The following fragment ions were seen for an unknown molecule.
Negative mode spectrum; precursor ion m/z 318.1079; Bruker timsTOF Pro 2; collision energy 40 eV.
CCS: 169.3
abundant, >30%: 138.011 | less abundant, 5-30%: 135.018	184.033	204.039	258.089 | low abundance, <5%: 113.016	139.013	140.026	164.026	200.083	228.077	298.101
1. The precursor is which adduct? [M-H]-
2. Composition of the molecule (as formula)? C13H16F3N3O3
3. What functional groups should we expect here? amide; alcohol; imidazole; trifluoromethyl
4. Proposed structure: C1COCCC12C(O)CC2NC(=O)c1nc[nH]c1C(F)(F)F
